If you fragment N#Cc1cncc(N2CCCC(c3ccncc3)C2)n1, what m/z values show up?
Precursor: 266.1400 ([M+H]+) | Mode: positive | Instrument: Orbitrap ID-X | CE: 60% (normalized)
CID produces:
mz,intensity,formula
42.034,4,C2H4N+
80.049,5,C5H6N+
91.054,3,C7H7+
93.070,2,
106.040,8,C5H4N3+
106.065,4,C7H8N+
115.054,5,C9H7+
117.057,10,C8H7N+
118.065,8,C8H8N+
119.073,2,C8H9N+
120.080,100,C8H10N+
130.065,16,C9H8N+
131.073,4,C9H9N+
132.081,17,C9H10N+
144.081,3,C10H10N+
146.096,2,C10H12N+
147.066,28,C7H7N4+
